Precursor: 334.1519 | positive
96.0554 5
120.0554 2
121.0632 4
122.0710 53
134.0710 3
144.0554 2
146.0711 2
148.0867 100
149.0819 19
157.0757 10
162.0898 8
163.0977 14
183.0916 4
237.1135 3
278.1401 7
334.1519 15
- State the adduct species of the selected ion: [M+H]+
- Exact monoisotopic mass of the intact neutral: 333.1450
- Formulas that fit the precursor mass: C9H25Cl2N7O2 (-0.2 ppm), C16H15N9 (-1.3 ppm), C14H24ClN3O4 (-2.7 ppm), C13H21F2N5OS (+3.4 ppm); 22 CHNOPSFCl formulas within 5 ppm
- Which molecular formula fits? C16H15N9
- What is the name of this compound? 2-(4-{[1,2,3,4]TETRAZOLO[5,1-A]PHTHALAZIN-6-YL}PIPERAZIN-1-YL)PYRIMIDINE
- Connectivity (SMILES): c1cnc(N2CCN(c3nn4nnnc4c4ccccc34)CC2)nc1
- Which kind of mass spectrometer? Orbitrap ID-X
- Which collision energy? 20% (normalized)
